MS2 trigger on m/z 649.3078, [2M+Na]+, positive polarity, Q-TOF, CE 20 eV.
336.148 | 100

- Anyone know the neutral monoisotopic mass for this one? 313.1590
- Which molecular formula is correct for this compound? C18H20FN3O
